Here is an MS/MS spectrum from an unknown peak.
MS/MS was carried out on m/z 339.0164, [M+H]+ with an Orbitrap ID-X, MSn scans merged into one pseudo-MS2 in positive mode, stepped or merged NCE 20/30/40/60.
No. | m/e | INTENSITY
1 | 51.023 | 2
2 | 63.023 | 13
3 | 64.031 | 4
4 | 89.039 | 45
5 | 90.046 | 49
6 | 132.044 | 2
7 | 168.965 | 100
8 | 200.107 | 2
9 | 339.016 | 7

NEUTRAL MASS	338.0088
FRAGMENTS	168.965 C7H6Br+, 90.046 C7H6+, 89.039 C7H5+
FORMULA	C14H15BrN2OS
RDBE	8
SMILES	CCc1c(C)[nH]c(SCc2ccc(Br)cc2)nc1=O
